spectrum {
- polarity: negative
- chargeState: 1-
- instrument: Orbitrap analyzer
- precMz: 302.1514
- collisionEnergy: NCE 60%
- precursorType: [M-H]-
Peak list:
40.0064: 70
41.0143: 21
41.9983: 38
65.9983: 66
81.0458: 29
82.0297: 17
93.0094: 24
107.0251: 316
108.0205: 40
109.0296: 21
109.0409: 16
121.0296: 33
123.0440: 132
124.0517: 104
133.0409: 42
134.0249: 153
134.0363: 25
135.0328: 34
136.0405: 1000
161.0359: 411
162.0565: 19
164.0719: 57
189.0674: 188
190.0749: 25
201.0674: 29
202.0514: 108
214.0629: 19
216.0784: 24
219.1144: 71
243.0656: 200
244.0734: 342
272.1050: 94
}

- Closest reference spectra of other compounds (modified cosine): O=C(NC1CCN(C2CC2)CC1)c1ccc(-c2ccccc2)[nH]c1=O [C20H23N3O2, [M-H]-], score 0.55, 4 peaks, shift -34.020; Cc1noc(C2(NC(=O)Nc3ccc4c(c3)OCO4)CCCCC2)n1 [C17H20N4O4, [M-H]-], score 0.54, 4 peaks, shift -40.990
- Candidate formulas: C8H23ClFN7O2 (+0.3 ppm), C16H21N3O3 (+1.3 ppm), C13H25ClF3NO (+3.3 ppm), C15H26ClNO3 (-4.8 ppm); 12 CHNOPSFCl formulas within 5 ppm
- Based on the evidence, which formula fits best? C16H21N3O3
- Identify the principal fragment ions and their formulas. 244.0734 C12H10N3O3-; 243.0656 C12H9N3O3-; 124.0517 C5H6N3O-; 123.0440 C5H5N3O-; 107.0251 C5H3N2O-
- Are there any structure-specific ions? 41.9983 = cyanate
- Structure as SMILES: CCOc1ccc(CNc2nc(=O)cc(C)[nH]2)cc1OCC
